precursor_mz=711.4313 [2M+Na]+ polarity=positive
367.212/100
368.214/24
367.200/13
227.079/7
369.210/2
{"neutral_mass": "344.2212", "formula": "C19H28N4O2", "fragments": "227.079 C11H12N2NaO2+", "groups": "amide, tertiary amine, urea, benzene ring, pyrrolidine", "smiles": "O=C(Cc1ccccc1)NCCNC(=O)N1CCC(N2CCCC2)C1", "name": "N-[2-({[1,3'-bipyrrolidine]-1'-carbonyl}amino)ethyl]-2-phenylacetamide", "instrument": "Bruker timsTOF Pro 2", "collision_energy": "40 eV", "ccs": "280.9"}
